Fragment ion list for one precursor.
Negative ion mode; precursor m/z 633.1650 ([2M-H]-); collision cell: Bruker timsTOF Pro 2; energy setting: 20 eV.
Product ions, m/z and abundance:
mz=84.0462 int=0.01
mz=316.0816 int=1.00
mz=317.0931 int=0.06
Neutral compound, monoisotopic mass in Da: 317.0875
The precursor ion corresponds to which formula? C28H27F6N2O8-
Top-ranked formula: C14H14F3NO4
How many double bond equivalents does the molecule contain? 7
What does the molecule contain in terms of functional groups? carboxylic acid, amide, benzene ring, trifluoromethyl
Structure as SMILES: O=C(O)C1(C(=O)NCCc2ccccc2OC(F)(F)F)CC1
Substance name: 1-({2-[2-(trifluoromethoxy)phenyl]ethyl}carbamoyl)cyclopropane-1-carboxylic acid
